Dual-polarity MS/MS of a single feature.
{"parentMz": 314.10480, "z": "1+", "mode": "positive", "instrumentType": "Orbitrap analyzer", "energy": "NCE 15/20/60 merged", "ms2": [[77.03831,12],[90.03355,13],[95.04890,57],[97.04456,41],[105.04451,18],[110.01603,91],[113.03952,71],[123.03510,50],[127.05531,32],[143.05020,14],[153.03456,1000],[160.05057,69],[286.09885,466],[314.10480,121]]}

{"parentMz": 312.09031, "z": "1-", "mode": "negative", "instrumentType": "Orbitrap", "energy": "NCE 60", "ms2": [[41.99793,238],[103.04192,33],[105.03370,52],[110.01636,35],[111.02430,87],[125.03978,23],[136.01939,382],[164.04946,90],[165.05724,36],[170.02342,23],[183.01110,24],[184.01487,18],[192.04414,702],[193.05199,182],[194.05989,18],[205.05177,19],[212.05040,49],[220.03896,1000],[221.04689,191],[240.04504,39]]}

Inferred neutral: 313.0975 from 314.10480 as [M+H]+, 313.0976 from 312.09031 as [M-H]-
1. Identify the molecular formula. C15H12FN5O2
2. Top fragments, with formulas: from the [M-H]- precursor, 41.99793 CNO-
3. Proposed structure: COc1ccc(C(=O)Nc2cccc(-c3nn[nH]n3)c2)c(F)c1
